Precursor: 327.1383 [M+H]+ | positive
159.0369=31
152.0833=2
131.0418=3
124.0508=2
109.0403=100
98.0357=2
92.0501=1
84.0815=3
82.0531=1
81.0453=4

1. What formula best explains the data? C13H16F2N6O2
2. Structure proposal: Cc1cc(C(=O)N2CCCCC2c2nc(=O)[nH][nH]2)nn1C(F)F
3. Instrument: Bruker timsTOF Pro 2
4. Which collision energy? 60 eV
5. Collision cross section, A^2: 173.4
